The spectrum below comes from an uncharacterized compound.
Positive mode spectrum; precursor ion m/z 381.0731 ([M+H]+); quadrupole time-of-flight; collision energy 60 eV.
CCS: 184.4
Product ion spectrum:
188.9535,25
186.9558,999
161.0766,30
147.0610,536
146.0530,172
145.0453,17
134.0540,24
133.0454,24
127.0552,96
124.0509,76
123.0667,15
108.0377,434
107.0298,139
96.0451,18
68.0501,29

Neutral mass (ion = [M+H]+): 381.0731 - 1.0073 = 380.0658 Da.
The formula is C16H18BrFN4O (+2.7 ppm, RDBE 9).
MS2 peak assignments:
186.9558 C7H5BrF+, loss of C9H14N4O
124.0509 C5H6N3O+, loss of C11H13BrFN
Fragment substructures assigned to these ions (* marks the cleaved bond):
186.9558 *C(*)c1cc(F)cc(Br)c1
124.0509 *C(=O)c1nnn(C)c1C
Result: N-[1-(3-bromo-5-fluorophenyl)-2-cyclopropylethyl]-1,5-dimethyl-1H-1,2,3-triazole-4-carboxamide | C16H18BrFN4O | Cc1c(C(=O)NC(CC2CC2)c2cc(F)cc(Br)c2)nnn1C
